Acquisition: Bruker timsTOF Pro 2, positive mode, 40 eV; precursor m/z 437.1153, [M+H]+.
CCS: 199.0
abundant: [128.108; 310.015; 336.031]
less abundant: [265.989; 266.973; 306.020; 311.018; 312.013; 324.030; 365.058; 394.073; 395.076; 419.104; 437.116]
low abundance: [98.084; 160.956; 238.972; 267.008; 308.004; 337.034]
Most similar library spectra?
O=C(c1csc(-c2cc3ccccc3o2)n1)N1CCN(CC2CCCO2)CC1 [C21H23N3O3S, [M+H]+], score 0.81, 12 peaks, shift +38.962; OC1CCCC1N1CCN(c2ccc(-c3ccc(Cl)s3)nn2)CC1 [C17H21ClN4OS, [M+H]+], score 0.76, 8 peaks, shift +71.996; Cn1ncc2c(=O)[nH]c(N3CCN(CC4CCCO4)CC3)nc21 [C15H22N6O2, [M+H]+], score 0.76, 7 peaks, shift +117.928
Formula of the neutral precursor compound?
C20H22Cl2N4O3
What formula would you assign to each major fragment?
394.073 C18H18Cl2N3O3+; 336.031 C15H12Cl2N3O2+; 310.015 C13H10Cl2N3O2+; 266.973 C11H5Cl2N2O2+; 128.108 C7H14NO+
Which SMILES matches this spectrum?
O(c1ccc(C(=O)N2CCN(CC3CCOC3)CC2)nn1)c1cccc(Cl)c1Cl
Which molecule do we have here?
3-(2,3-dichlorophenoxy)-6-{4-[(oxolan-3-yl)methyl]piperazine-1-carbonyl}pyridazine
